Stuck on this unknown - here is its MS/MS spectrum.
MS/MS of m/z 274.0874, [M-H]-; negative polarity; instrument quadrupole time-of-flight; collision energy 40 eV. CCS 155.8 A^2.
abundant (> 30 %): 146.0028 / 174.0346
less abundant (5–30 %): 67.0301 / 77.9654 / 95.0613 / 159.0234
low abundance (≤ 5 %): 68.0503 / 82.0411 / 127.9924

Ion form [M-H]-; neutral M computed as 274.0874 + 1.0073 = 275.0947.
10 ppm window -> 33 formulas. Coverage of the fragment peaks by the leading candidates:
C9H15FN5O2P -0.2 ppm, 91%
C10H17N3O4S +2.5 ppm, 100%
C8H19FNO6P +4.6 ppm, 91%
C11H10FN7O +5.8 ppm, 91%
C11H18NO5P +8.8 ppm, 91%
The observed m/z 77.9654 matches NO2S-, which is contained in C10H17N3O4S and absent from C11H10FN7O.
Formula C10H17N3O4S matches the most product ion signal (+2.5 ppm, 4 rings plus double bonds).
Explaining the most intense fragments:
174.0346 C5H8N3O2S-, loss of C5H8O2
159.0234 C5H7N2O2S-, loss of C5H9NO2
146.0028 C3H4N3O2S-, loss of C7H12O2
95.0613 C5H7N2-, loss of C5H9NO4S
77.9654 NO2S-, loss of C10H16N2O2
67.0301 C3H3N2-, loss of C7H13NO4S
Fragment-to-structure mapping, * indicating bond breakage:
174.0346 *NS(=O)(=O)c1ccnn1CC
159.0234 *S(=O)(=O)c1ccnn1CC
146.0028 *NS(=O)(=O)c1ccnn1*
95.0613 *c1ccnn1CC
The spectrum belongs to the C10H17N3O4S compound CCn1nccc1S(=O)(=O)NC(C(=O)O)C(C)C.
